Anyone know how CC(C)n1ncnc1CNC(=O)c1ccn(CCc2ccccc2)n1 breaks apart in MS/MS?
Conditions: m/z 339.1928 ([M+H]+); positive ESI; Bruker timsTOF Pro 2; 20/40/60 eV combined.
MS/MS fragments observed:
105.070 ... 100 = C8H9+ / 339.194 ... 66 = C18H23N6O+ / 199.087 ... 60 = C12H11N2O+ / 297.146 ... 27 = C15H17N6O+ / 103.054 ... 10 = C8H7+ / 131.050 ... 9 / 82.040 ... 9 = C3H4N3+ / 79.054 ... 8 = C6H7+
Ion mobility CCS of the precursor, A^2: 186.2
